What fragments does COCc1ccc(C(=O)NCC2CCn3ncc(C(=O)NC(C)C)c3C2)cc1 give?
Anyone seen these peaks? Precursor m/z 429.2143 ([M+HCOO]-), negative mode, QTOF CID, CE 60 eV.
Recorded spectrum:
       Product m/z Relative intensity
           67.0310                 25
          117.0451                 70
          119.0630                 22
          121.0663                 32
          131.0620                117
          133.0774                999
          164.0712                 98
          218.1295                310
Ion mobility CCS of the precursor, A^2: 208.8
